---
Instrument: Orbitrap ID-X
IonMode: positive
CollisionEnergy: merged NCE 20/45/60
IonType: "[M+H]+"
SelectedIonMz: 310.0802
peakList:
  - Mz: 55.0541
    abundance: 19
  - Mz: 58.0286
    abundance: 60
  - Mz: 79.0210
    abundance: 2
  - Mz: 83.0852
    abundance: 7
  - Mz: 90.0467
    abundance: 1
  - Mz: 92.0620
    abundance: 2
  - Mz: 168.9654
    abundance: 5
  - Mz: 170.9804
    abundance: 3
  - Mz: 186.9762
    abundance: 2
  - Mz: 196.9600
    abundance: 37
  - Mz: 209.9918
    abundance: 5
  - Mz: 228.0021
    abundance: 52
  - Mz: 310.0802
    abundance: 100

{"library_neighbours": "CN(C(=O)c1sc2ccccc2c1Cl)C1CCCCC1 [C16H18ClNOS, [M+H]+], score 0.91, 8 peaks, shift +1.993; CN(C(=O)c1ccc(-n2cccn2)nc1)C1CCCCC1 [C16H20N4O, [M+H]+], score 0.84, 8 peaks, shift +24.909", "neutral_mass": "309.0728", "formula": "C15H20BrNO", "fragments": "228.0021 C9H11BrNO+, 196.9600 C8H6BrO+, 83.0852 C6H11+, 58.0286 C2H4NO+, 55.0541 C4H7+", "name": "3-bromo-N-cyclohexyl-N,4-dimethylbenzamide", "smiles": "O=C(c1ccc(C)c(Br)c1)N(C)C1CCCCC1"}
